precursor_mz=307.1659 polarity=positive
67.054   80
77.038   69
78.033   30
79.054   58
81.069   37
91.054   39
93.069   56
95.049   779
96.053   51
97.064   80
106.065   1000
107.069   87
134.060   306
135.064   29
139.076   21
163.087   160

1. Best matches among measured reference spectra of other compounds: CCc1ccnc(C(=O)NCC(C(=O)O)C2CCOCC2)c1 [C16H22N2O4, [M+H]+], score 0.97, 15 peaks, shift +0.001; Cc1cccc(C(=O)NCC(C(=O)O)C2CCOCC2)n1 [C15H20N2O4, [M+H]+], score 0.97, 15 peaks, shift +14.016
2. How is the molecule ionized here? [M+H]+
3. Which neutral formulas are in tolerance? C13H23FN2O5 (-1.6 ppm), C16H22N2O4 (+2.2 ppm), C16H25ClF2O (+7.9 ppm), C13H26N2O4S (-8.8 ppm); 24 CHNOPSFCl formulas within 10 ppm
4. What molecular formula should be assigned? C16H22N2O4
5. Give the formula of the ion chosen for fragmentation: C16H23N2O4+
6. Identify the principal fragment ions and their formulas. 163.087 C9H11N2O+, 134.060 C8H8NO+, 106.065 C7H8N+, 97.064 C6H9O+, 95.049 C6H7O+, 79.054 C6H7+, 77.038 C6H5+, 67.054 C5H7+
7. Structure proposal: CCc1cccnc1C(=O)NCC(C(=O)O)C1CCOCC1
8. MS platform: Bruker timsTOF Pro 2
9. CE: 40 eV
10. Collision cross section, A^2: 172.8
